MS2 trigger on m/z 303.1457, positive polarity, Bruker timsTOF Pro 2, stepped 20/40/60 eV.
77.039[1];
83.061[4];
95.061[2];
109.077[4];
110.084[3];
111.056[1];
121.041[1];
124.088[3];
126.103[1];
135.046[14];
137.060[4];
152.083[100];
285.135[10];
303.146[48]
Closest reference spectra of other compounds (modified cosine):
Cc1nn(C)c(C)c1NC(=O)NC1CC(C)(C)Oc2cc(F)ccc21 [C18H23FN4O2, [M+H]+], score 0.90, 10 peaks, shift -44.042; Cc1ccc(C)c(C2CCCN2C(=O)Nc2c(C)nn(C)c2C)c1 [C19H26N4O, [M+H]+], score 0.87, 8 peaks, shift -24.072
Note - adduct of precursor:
[M+H]+
neutral_monoisotopic_mass:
302.1379
Anyone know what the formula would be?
C15H18N4O3
Which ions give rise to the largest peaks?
285.135 C15H17N4O2+, 152.083 C7H10N3O+, 137.060 C8H9O2+, 135.046 C8H7O2+, 109.077 C6H9N2+
Functional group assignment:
carboxylic acid; urea; benzene ring; pyrazole
Deduced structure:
Cc1nn(C)c(C)c1NC(=O)NCc1cccc(C(=O)O)c1
Can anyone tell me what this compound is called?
3-({[(1,3,5-trimethyl-1H-pyrazol-4-yl)carbamoyl]amino}methyl)benzoic acid
